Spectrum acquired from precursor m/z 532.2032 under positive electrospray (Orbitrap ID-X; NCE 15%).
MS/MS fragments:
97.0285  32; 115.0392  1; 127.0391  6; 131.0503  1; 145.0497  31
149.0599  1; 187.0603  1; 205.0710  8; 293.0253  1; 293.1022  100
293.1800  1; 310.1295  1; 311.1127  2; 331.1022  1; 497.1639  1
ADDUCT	[M+NH4]+
NEUTRAL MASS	514.1686
PRECURSOR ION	C23H34NO13+
FORMULA	C23H30O13
SMILES	CC(=O)OCC1OC(OC2(CO)OC(CO)C(OC(=O)C=Cc3ccccc3)C2O)C(O)C(O)C1O
